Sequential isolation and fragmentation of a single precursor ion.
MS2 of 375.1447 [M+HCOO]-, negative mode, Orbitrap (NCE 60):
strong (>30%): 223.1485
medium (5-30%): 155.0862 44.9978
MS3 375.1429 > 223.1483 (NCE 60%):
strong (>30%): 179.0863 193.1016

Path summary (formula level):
C20H23O7- -(C3H4O7)-> C17H19-
Question: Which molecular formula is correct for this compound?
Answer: C19H22O5
Question: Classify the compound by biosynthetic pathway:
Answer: Terpenoids; Diterpenoids; Gibberellins
Question: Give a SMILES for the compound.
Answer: C=C1CC23CC1CCC2C1=CC2OC(=O)C(C)(C2O)C1C3C(=O)O
Question: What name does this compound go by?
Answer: 13-Deoxy-Isogibberellic acid
